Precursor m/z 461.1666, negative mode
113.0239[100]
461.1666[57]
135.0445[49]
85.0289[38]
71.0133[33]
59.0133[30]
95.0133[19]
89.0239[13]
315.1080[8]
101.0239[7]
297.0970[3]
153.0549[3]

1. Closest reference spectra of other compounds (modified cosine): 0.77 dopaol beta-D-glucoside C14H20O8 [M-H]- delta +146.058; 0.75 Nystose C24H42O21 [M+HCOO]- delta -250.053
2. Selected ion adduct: [M-H]-
3. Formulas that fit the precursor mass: C20H30O12 (+0.3 ppm), C25H23F5N2O (+1.8 ppm), C17H31FO13 (-2.1 ppm), C14H26N10O6S (-4.1 ppm), C22H30ClF3N2OS (+4.2 ppm); 130 CHNOPSFCl formulas within 5 ppm
4. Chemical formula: C20H30O12
5. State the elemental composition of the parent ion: C20H29O12-
6. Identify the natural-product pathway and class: Shikimates and Phenylpropanoids > Phenylethanoids (C6-C2)
7. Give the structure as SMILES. CC1OC(OC2C(O)C(CO)OC(OCCc3ccc(O)c(O)c3)C2O)C(O)C(O)C1O
8. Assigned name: Verbasoside
9. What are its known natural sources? Rehmannia glutinosa, Barleria strigosa, Phyla dulcis, Lippia alba, among others
10. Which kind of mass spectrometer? Orbitrap ID-X
11. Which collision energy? stepped or merged NCE 20/45/60
